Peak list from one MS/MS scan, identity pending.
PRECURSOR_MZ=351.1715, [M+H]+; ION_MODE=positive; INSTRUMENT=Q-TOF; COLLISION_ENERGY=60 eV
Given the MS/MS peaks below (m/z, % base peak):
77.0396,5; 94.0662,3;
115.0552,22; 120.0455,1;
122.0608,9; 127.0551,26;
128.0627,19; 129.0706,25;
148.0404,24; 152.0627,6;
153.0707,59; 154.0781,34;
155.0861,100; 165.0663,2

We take [M+H]+, so the intact neutral weighs 351.1715 - 1.0073 = 350.1642 Da.
54 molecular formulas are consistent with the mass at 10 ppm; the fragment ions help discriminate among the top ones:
C18H23FN2O4 +0.1 ppm, 100%
C14H22N8OS +1.4 ppm, 100%
C21H22N2O3 +3.4 ppm, 100%
Rather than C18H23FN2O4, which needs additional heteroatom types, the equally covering C21H22N2O3 is selected (+3.4 ppm, RDBE 12).
Observed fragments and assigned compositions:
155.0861 C12H11+, loss of C9H12N2O3
154.0781 C12H10+, loss of C9H13N2O3
153.0707 C12H9+, loss of C9H14N2O3
129.0706 C10H9+, loss of C11H14N2O3
127.0551 C10H7+, loss of C11H16N2O3
Fragment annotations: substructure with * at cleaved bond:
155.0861 *C(C)c1ccc2ccccc2c1
154.0781 *C(C)c1ccc2ccccc2c1
153.0707 *C(C)c1ccc2ccccc2c1
129.0706 *c1ccc2ccccc2c1
Compound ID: methyl 3,5-dimethyl-4-{[1-(naphthalen-2-yl)ethyl]carbamoyl}-1H-pyrrole-2-carboxylate; molecular formula C21H22N2O3; SMILES COC(=O)c1[nH]c(C)c(C(=O)NC(C)c2ccc3ccccc3c2)c1C
